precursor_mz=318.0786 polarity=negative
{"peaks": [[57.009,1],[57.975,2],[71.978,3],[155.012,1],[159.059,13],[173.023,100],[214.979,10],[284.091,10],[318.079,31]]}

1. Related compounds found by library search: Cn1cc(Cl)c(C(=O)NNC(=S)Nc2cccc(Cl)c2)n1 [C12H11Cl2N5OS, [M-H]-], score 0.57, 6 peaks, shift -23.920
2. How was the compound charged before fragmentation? [M-H]-
3. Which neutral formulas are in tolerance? C8H16ClF2N5O4 (0.0 ppm), C11H18ClN5O2S (-3.4 ppm), C9H17ClF3N5S (+4.2 ppm); 31 CHNOPSFCl formulas within 5 ppm
4. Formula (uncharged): C11H18ClN5O2S
5. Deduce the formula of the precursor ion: C11H17ClN5O2S-
6. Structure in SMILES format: CCOCCCNC(=S)NNC(=O)c1nn(C)cc1Cl
7. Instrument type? Orbitrap ID-X
8. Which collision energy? NCE 20
